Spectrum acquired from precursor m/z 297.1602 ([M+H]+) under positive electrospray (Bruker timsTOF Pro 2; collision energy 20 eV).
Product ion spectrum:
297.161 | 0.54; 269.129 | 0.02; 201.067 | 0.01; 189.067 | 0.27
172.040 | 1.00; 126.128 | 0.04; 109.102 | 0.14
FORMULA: C18H20N2O2
SMILES: O=C(NCC1(C2CC2)CCC1)c1c[nH]c(=O)c2ccccc12
